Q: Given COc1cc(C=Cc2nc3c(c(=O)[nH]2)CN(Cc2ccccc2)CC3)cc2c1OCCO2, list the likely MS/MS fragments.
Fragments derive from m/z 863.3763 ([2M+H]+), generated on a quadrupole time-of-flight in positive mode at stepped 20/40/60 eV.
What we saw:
269.1308 4
313.1183 34 C17H17N2O4+
375.1589 5
432.1912 100 C25H26N3O4+
